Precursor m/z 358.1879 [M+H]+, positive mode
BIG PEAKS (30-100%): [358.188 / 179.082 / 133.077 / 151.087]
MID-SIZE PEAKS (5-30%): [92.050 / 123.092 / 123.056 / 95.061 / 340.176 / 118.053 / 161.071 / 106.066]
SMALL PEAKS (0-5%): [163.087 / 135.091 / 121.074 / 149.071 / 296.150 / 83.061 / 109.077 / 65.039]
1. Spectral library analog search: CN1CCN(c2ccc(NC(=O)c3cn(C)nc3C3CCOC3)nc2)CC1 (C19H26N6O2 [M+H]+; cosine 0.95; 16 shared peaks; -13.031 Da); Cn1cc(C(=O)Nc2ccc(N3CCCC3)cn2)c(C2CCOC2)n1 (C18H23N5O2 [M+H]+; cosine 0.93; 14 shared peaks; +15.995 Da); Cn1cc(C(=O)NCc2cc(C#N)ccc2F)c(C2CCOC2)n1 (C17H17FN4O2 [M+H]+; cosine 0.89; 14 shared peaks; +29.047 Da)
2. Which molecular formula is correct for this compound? C18H23N5O3
3. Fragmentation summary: 179.082 C9H11N2O2+; 151.087 C8H11N2O+; 133.077 C8H9N2+; 123.092 C7H11N2+; 92.050 C6H6N+
4. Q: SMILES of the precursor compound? Cn1cc(C(=O)Nc2ccc(N3CCOCC3)cn2)c(C2CCOC2)n1
5. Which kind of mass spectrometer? Bruker timsTOF Pro 2
6. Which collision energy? stepped 20/40/60 eV
7. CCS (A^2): 188.0
